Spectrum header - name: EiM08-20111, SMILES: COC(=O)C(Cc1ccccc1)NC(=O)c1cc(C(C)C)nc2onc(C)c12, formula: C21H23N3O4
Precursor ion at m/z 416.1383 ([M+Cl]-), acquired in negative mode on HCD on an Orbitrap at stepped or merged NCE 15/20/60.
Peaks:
<ions>
<p mz="119.0367" intensity="8.0"/>
<p mz="134.0603" intensity="8.3" label="C8H8NO-"/>
<p mz="185.0580" intensity="10.4"/>
<p mz="198.0658" intensity="35.0"/>
<p mz="203.0811" intensity="16.8" label="C11H11N2O2-"/>
<p mz="212.0817" intensity="12.3"/>
<p mz="348.1338" intensity="14.0" label="C20H18N3O3-"/>
<p mz="380.1599" intensity="100.0" label="C21H22N3O4-"/>
</ions>
